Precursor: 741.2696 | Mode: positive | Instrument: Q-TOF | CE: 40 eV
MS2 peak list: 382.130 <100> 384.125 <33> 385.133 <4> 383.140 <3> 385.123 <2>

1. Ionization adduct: [2M+Na]+
2. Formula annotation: C19H22ClN3O2
